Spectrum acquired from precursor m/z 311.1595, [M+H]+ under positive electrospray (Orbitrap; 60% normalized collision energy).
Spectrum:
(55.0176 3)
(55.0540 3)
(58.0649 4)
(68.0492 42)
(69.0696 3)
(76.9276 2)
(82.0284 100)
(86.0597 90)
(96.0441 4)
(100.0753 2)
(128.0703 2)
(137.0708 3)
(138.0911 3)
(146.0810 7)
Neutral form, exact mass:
310.1529
What's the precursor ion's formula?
C15H23N2O5+
Give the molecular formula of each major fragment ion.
86.0597 C4H8NO+, 82.0284 C4H4NO+, 68.0492 C4H6N+
Assign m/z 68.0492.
C4H6N+
Interpret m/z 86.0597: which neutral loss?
C11H15NO4
Which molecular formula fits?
C15H22N2O5
RDBE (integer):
6
What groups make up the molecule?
ester, amide, alcohol, methoxy, pyrrolidine
Which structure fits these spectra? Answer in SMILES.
COC(=O)C1CC(O)CN1C(=O)C(c1cc(C)no1)C(C)C
